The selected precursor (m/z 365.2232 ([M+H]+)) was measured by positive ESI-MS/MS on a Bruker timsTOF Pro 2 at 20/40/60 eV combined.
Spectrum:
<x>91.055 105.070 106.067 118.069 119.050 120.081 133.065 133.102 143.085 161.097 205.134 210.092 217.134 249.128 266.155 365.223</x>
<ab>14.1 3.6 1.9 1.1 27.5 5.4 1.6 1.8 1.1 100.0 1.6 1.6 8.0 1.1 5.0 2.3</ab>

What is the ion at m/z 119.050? C8H7O+. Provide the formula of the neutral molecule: C23H28N2O2. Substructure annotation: lactam, aniline nitrogen, benzene ring. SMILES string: CC1(C)Cc2cccc(CNc3cccc(CN4CCCCC4=O)c3)c2O1.
